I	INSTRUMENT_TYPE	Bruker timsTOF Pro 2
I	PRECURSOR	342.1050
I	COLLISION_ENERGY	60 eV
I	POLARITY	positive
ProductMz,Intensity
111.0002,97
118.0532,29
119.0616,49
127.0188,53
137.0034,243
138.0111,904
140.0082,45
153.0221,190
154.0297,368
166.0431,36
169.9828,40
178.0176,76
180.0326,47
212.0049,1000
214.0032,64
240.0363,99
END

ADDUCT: [M+H]+
PRECURSOR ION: C15H21ClN3O2S+
FORMULA: C15H20ClN3O2S
GROUPS: alcohol, thioether, benzene ring, aryl chloride
SMILES: c1cc(Cl)cc(-c2nnc(SCC(C)(CO)CO)n2CC)c1
